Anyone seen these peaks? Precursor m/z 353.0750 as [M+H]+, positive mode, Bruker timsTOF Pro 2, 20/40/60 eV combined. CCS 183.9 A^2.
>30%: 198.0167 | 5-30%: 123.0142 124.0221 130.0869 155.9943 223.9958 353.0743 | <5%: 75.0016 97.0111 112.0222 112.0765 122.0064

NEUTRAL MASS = 352.0664
PRECURSOR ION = C14H17N4O3S2+
FRAGMENTS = 223.9958 C8H6N3OS2+, 198.0167 C7H8N3S2+, 130.0869 C6H12NO2+
FORMULA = C14H16N4O3S2
RDBE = 9
GROUPS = carboxylic acid; urea; thiophene
SMILES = Cc1ccsc1-c1nsc(NC(=O)NC2CCC(C(=O)O)C2)n1
